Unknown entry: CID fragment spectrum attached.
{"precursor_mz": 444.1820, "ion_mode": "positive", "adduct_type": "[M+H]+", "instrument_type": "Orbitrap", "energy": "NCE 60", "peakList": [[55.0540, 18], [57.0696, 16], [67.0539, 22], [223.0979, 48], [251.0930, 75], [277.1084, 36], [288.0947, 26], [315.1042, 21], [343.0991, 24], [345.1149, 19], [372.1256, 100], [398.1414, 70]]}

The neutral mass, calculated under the [M+H]+ assumption, is 444.1820 - 1.0073 = 443.1747 Da.
85 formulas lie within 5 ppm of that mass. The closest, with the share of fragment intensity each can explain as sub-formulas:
C28H21N5O +0.3 ppm, 95%
C15H28F3N7OS2 -0.4 ppm, 100%
C20H23ClFN9 -0.4 ppm, 96%
C21H27F2NO7 -1.9 ppm, 95%
C25H22FN5O2 -2.3 ppm, 100%
Result: C25H22FN5O2 (-2.3 ppm, RDBE 17). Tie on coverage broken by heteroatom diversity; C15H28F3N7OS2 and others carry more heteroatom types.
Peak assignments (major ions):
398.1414 C23H17FN5O+, loss of C2H6O
372.1256 C21H15FN5O+, loss of C4H8O
277.1084 C16H13N4O+, loss of C9H10FNO
251.0930 C14H11N4O+, loss of C11H12FNO
223.0979 C13H11N4+, loss of C12H12FNO2
With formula C25H22FN5O2, the structure that explains the spectrum is O=C1Cc2cc(-c3c(-c4ccc(F)cc4)nn4c(N5CCC(O)CC5)nccc34)ccc2N1.
